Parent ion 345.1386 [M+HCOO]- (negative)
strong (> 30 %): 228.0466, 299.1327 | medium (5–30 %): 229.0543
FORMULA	C16H20N4S
FRAGMENTS	299.1327 C16H19N4S-, 229.0543 C11H9N4S-
SMILES	c1ccc2[nH]cc(-c3nnc(SCCC(C)C)n3C)c2c1
INSTRUMENT	Orbitrap ID-X
COLLISION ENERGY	NCE 30
